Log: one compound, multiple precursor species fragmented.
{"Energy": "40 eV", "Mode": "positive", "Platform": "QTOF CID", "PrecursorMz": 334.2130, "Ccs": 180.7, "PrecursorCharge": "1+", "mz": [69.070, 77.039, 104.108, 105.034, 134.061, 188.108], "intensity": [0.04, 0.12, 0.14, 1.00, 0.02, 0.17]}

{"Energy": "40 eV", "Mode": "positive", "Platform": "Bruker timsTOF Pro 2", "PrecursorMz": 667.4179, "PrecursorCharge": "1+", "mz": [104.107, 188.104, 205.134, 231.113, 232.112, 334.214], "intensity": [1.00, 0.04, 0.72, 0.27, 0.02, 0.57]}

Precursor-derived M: 333.2057 from 334.2130 as [M+H]+, 333.2053 from 667.4179 as [2M+H]+.
What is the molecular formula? C18H27N3O3. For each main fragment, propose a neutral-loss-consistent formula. from the [M+H]+ precursor, 188.108 C12H14NO+, 105.034 C7H5O+, 104.108 C5H14NO+, 77.039 C6H5+, 69.070 C5H9+. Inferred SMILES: CC(C)C(CO)NC(=O)NC1CCN(C(=O)c2ccccc2)CC1.
